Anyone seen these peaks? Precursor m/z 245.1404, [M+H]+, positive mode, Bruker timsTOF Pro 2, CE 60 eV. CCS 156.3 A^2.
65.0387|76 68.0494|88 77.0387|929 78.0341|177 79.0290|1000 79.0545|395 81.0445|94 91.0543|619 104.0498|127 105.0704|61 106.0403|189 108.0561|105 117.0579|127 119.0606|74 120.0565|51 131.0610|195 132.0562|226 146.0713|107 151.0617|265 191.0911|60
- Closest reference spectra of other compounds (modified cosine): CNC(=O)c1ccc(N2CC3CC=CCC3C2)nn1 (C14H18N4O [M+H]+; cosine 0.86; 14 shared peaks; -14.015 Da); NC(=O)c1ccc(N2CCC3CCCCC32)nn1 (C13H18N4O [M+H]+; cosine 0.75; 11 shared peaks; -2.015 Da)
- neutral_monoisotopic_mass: 244.1324
- From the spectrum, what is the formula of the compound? C13H16N4O
- Which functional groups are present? amide, pyrrolidine
- What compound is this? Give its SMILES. NC(=O)c1ccc(N2CC3CC=CCC3C2)nn1
